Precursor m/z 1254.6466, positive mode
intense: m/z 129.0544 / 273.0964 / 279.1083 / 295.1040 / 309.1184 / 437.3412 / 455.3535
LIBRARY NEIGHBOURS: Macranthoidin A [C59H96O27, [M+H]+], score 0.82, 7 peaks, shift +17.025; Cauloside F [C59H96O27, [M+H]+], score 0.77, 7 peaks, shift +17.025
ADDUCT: [M+NH4]+
FORMULA: C59H96O27
FRAGMENTS: 309.1184 C12H21O9+; 279.1083 C11H19O8+; 129.0544 C6H9O3+
CLASS: Lipids and lipid-like molecules > Prenol lipids > Terpene glycosides
NP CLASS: Terpenoids > Triterpenoids
SMILES: CC1OC(OC2C(CO)OC(OCC3OC(OC(=O)C45CCC(C)(C)CC4C4=CCC6C7(C)CCC(OC8OCC(O)C(OC9OC(CO)C(O)C(O)C9O)C8O)C(C)(CO)C7CCC6(C)C4(C)CC5)C(O)C(O)C3O)C(O)C2O)C(O)C(O)C1O
NAME: leiyemudanoside B
INSTRUMENT: Orbitrap ID-X
COLLISION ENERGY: NCE 15/20/60 merged
